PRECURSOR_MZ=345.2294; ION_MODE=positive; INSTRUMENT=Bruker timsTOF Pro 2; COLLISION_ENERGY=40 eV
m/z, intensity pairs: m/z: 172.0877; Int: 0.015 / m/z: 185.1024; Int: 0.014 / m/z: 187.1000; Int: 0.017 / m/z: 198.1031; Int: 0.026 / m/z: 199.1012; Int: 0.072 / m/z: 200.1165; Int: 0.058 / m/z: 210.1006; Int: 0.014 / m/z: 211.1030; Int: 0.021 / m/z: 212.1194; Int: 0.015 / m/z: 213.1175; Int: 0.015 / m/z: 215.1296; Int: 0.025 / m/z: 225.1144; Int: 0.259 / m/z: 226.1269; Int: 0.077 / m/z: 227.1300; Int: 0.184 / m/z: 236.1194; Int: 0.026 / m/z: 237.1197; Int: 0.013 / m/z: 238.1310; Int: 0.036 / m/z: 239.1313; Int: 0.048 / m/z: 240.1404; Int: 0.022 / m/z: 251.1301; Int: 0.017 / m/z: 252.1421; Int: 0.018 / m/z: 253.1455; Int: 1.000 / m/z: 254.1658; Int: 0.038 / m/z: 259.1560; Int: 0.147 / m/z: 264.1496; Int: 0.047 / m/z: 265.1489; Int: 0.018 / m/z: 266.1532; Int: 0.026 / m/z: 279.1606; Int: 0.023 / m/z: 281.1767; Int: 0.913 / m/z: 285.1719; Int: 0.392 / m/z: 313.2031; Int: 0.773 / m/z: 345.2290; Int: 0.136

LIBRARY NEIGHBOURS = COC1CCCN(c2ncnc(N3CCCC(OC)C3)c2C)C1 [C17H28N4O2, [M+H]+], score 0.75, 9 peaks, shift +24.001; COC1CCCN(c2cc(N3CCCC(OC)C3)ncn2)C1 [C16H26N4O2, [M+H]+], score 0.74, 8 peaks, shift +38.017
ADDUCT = [M+H]+
NEUTRAL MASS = 344.2212
CANDIDATE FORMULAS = C12H28N10S (+0.6 ppm), C19H28N4O2 (+2.6 ppm), C18H33ClN2O2 (-2.7 ppm), C16H29F5N2 (-8.6 ppm); 22 CHNOPSFCl formulas within 10 ppm
FORMULA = C19H28N4O2
PRECURSOR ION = C19H29N4O2+
FRAGMENTS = 239.1313 C14H15N4+; 199.1012 C11H11N4+
SMILES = COC1CCCN(c2cc(C)nc(N3CCCC(OC)C3)c2C#N)C1
